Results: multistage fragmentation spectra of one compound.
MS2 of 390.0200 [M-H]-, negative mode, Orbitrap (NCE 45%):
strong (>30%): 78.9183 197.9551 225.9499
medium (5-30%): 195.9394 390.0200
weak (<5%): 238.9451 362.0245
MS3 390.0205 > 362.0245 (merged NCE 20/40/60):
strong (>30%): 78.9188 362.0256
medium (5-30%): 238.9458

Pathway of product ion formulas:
C15H13BrN5O3- -(CO)-> C14H13BrN5O2-
Formula	C15H14BrN5O3
Smiles	O=C1COc2cc(Br)cc(C(=O)NCc3nncn3C3CC3)c2N1
